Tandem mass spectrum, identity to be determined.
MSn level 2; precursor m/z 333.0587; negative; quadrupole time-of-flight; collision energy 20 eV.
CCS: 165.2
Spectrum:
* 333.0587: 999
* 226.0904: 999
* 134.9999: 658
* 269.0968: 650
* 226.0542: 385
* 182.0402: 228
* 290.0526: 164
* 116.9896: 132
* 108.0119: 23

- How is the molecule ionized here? [M-H]-
- What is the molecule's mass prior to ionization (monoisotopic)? 334.0657
- What's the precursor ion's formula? C12H17N2O5S2-
- Which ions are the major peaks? 226.0542 C10H12NO3S-, 182.0402 C9H10O2S-, 134.9999 C3H5NO3S-
- Peak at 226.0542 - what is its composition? C10H12NO3S-
- The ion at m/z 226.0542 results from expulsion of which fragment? C2H5NO2S
- Give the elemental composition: C12H18N2O5S2
- rdbe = 5
- Detected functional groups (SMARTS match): amide, sulfone, sulfonamide, benzene ring
- What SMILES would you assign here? CC(C(N)=O)S(=O)(=O)Cc1cccc(S(=O)(=O)N(C)C)c1
- Compound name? 2-{[3-(dimethylsulfamoyl)phenyl]methanesulfonyl}propanamide
